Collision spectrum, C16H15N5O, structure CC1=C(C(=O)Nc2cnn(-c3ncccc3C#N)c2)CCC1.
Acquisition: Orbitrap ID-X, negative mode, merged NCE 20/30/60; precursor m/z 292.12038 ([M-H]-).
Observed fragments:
TALL [>30%]:
292.12032 [C16H14N5O-]
MEDIUM [5-30%]:
118.04062 [C6H4N3-], 157.05138 [C8H5N4-], 184.06236 [C9H6N5-], 265.10906 [C15H13N4O-]
SHORT [<5%]:
156.04332 [C8H4N4-]
